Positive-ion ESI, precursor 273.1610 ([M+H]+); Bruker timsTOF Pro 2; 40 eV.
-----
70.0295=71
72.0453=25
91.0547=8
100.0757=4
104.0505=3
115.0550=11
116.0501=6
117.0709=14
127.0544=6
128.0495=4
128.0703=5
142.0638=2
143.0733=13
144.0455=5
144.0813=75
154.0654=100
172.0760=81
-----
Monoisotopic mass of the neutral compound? 272.1525. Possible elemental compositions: C11H23F3N2S (+1.2 ppm), C8H22ClFN6O (+3.5 ppm), C16H20N2O2 (+4.6 ppm), C13H24N2O2S (-7.8 ppm); 15 CHNOPSFCl formulas within 10 ppm. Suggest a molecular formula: C16H20N2O2. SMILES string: c1ccc2cc(C(=O)N3CCOCC3C)n(CC)c2c1.
